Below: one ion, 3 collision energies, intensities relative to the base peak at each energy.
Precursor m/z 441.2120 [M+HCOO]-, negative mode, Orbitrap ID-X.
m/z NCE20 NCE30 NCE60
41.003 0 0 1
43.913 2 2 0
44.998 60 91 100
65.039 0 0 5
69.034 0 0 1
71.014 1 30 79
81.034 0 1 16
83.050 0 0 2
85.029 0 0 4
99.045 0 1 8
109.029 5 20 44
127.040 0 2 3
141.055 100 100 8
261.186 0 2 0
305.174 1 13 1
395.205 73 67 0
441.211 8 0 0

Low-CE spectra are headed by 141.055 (C7H9O3-); high-CE spectra are headed by 44.998 (CHO2-).
Assign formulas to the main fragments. 395.205 C21H31O7-, 305.174 C18H25O4-, 141.055 C7H9O3-, 109.029 C6H5O2-, 81.034 C5H5O-, 71.014 C3H3O2-, 44.998 CHO2-. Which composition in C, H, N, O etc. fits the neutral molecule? C21H32O7. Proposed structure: COC1OC(O)C2(CCC3(O2)C(C)CC2OC(=O)C4(C)CCCC3(C)C24)C1O.
